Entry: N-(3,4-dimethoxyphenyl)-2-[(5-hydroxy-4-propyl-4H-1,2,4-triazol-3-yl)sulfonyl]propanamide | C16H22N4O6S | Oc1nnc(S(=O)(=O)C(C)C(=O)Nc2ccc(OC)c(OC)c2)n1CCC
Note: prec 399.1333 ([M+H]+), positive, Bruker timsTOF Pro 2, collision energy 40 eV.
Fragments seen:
# Dominant (>30%)
204.008; 177.079; 154.087
# Intermediate (5-30%)
191.094; 162.056; 140.046; 180.102; 153.079
